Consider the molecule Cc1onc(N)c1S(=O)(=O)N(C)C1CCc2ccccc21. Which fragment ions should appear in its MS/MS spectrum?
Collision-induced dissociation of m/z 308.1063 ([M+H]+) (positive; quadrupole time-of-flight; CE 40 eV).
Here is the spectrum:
strong (>30%): 117.071 [C9H9+]
medium (5-30%): 192.044 115.055 [C9H7+] 161.002 [C4H5N2O3S+] 91.055 [C7H7+]
weak (<5%): 178.997 97.041 [C4H5N2O+]
CCS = 166.1
